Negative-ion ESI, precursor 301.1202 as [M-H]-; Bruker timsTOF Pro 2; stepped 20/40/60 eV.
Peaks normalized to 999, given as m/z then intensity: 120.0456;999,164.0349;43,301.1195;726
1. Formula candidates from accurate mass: C11H21F3N2O2S (-0.4 ppm), C19H17F3 (-2.5 ppm), C13H25ClF2OS (-2.6 ppm), C16H18N2O4 (+2.7 ppm), C13H22N2O4S (-8.4 ppm); 40 CHNOPSFCl formulas within 10 ppm
2. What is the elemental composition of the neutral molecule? C16H18N2O4
3. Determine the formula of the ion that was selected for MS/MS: C16H17N2O4-
4. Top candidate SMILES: O=C(NCc1c(CC)noc1CC)c1cccc(C(=O)O)c1
